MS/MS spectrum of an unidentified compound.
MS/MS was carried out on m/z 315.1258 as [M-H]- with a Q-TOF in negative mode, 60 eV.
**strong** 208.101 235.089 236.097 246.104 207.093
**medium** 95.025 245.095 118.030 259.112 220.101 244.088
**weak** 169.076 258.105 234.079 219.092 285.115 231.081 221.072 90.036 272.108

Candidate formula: C19H16N4O. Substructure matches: benzene ring, imidazole. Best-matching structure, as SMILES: Cc1cc2nc(-c3ccc(Oc4cnccn4)cc3)[nH]c2cc1C.
